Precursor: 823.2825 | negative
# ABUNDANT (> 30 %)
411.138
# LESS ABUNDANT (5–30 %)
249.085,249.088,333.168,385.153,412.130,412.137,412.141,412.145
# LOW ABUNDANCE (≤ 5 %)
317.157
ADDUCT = [2M-H]-
FORMULA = C22H24N2O4S
SMILES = CS(=O)(=O)N1CCC(C(=O)NC(c2ccccc2)c2cc3ccccc3o2)CC1
INSTRUMENT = Bruker timsTOF Pro 2
COLLISION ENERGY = stepped 20/40/60 eV
CCS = 284.0
